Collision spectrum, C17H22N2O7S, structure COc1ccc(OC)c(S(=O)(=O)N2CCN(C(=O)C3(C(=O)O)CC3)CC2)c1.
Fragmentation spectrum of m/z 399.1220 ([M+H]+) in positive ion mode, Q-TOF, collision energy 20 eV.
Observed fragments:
• 399.1224 : 42 "C17H23N2O7S+"
• 381.1123 : 88 "C17H21N2O6S+"
• 363.1028 : 100 "C17H19N2O5S+"
• 313.0858 : 8 "C13H17N2O5S+"
• 287.1066 : 51 "C12H19N2O4S+"
• 201.0218 : 4 "C8H9O4S+"
• 195.0763 : 3 "C9H11N2O3+"
• 185.0280 : 3 "C8H9O3S+"
• 180.0899 : 80 "C9H12N2O2+"
• 179.0824 : 48 "C9H11N2O2+"
• 152.0716 : 9 "C8H10NO2+"
• 137.0606 : 3 "C8H9O2+"
• 113.0242 : 3 "C5H5O3+"
Collision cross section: 187.5
